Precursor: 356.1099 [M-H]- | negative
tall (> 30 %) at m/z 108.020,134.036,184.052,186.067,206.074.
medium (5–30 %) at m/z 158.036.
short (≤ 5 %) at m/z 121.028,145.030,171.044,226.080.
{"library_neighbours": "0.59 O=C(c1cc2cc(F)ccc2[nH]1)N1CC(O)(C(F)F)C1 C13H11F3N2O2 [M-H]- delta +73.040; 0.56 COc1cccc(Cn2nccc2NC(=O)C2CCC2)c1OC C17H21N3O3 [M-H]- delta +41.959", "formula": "C15H18ClF2N5O", "fragments": "206.074 C10H9FN3O-, 134.036 C6H4N3O-, 108.020 C4H2N3O-", "rdbe": "8", "smiles": "Cc1c(Cl)c(C(=O)Nc2cc(C3CCC(F)(F)CC3)n[nH]2)nn1C", "instrument": "Bruker timsTOF Pro 2", "collision_energy": "60 eV", "ccs": "192.4"}
